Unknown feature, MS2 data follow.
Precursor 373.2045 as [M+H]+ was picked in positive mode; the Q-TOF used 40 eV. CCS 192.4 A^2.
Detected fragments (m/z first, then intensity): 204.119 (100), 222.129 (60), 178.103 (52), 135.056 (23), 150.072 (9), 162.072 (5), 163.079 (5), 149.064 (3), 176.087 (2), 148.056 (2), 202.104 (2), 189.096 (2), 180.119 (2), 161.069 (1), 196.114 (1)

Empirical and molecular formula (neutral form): C20H25FN4O2
Elucidated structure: CC(NC(=O)c1n[nH]c2c1CCC2)c1cc(F)ccc1N1CCC(O)CC1
Assigned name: N-{1-[5-fluoro-2-(4-hydroxypiperidin-1-yl)phenyl]ethyl}-1H,4H,5H,6H-cyclopenta[c]pyrazole-3-carboxamide
